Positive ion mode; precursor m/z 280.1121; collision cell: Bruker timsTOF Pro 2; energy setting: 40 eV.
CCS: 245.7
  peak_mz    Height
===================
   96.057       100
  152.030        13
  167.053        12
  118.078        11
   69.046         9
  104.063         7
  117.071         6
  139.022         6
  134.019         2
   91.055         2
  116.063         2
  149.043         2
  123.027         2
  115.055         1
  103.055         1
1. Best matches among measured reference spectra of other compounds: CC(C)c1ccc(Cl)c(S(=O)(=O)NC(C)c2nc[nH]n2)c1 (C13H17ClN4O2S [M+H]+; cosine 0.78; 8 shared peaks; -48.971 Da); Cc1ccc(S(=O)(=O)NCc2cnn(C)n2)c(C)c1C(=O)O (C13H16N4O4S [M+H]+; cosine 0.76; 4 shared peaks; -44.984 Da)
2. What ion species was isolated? [M+H]+
3. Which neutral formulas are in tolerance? C10H18FN3O3S (-1.7 ppm), C13H17N3O2S (+2.4 ppm), C9H17N3O7 (-6.5 ppm); 24 CHNOPSFCl formulas within 10 ppm
4. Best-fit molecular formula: C13H17N3O2S
5. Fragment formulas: 167.053 C9H11OS+, 118.078 C9H10+, 96.057 C4H6N3+
6. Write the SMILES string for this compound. CC(C)c1ccc(S(=O)(=O)Cc2cnn(C)n2)cc1
